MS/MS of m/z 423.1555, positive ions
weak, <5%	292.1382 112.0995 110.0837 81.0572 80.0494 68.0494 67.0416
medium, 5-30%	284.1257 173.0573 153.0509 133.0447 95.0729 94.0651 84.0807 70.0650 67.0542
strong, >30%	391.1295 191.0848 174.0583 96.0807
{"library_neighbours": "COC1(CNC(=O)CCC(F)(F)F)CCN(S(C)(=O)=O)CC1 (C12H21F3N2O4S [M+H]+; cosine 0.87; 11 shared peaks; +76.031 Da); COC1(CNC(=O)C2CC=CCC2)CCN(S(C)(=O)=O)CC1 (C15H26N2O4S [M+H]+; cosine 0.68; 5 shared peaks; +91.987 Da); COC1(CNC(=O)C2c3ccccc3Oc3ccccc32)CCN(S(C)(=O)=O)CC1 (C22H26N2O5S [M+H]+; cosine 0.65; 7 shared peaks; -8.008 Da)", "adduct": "[M+H]+", "formula": "C18H25F3N2O4S", "neutral_losses": "CH4O (methanol) to 391.1295", "smiles": "COC1(CNC(=O)CCc2ccc(C(F)(F)F)cc2)CCN(S(C)(=O)=O)CC1", "instrument": "Orbitrap ID-X, MSn scans merged into one pseudo-MS2", "collision_energy": "merged NCE 15/20/40/60"}
